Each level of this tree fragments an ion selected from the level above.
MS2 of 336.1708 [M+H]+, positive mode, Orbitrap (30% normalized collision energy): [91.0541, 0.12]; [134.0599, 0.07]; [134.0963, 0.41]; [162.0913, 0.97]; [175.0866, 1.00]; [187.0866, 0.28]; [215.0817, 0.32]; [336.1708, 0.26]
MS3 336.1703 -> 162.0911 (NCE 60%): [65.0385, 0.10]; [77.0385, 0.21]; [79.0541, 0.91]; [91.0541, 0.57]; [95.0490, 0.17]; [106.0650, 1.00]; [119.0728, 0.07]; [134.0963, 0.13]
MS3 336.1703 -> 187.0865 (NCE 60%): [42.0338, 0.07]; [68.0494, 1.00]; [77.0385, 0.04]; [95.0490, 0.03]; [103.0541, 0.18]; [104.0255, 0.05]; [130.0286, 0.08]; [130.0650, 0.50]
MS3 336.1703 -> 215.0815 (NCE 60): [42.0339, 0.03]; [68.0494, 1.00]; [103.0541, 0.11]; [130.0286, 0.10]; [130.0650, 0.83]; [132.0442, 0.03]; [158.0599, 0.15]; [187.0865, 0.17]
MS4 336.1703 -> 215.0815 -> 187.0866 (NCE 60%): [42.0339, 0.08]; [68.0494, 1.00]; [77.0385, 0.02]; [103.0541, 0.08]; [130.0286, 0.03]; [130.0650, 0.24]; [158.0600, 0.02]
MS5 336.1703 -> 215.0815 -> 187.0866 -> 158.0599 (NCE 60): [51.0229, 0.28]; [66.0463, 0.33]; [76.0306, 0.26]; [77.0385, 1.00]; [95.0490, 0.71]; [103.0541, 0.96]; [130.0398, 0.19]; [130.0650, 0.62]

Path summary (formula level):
C20H22N3O2+ -(C10H10N2O)-> C10H12NO+
C20H22N3O2+ -(C9H11NO)-> C11H11N2O+
C20H22N3O2+ -(C8H11N)-> C12H11N2O2+ -(CO)-> C11H11N2O+ -(CH3N)-> C10H8NO+
- Molecular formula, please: C20H21N3O2
- Structure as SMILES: CCc1nc(OCC(=O)N(CC)c2ccccc2)c2ccccc2n1
- Name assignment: N-ethyl-2-[(2-ethylquinazolin-4-yl)oxy]-N-phenylacetamide
